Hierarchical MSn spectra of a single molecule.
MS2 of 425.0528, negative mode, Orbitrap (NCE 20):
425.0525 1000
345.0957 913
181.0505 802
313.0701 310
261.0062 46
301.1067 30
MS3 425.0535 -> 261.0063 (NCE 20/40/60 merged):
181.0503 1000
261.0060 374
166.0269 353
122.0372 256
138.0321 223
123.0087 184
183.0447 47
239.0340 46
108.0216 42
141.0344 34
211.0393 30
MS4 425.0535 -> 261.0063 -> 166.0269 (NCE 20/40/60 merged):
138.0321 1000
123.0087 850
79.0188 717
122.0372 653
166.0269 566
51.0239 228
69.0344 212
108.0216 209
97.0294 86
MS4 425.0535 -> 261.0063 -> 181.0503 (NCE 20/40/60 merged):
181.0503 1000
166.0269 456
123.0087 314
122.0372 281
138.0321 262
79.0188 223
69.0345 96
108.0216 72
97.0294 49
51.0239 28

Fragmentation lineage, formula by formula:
C18H17O10S- -(C9H8O3)-> C9H9O7S- -(O3S)-> C9H9O4-
- Identify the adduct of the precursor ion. [M-H]-
- What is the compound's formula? C18H18O10S
- Top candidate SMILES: COC(=O)c1cc(OS(=O)(=O)O)cc(OC)c1C(=O)c1c(O)cc(C)cc1OC
